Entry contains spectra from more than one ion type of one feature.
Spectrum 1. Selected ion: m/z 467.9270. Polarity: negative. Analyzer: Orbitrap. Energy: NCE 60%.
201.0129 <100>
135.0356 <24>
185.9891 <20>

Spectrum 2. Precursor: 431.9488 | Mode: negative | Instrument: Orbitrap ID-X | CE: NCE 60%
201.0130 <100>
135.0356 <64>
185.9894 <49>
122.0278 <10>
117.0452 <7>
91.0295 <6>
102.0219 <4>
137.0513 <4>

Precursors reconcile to 432.9576 from 467.9270 as [M+Cl]-; 432.9561 from 431.9488 as [M-H]-.
formula: C14H13BrFN3O3S2
smiles: CN1c2ccc(F)cc2N(CCNC(=O)c2cc(Br)cs2)S1(=O)=O
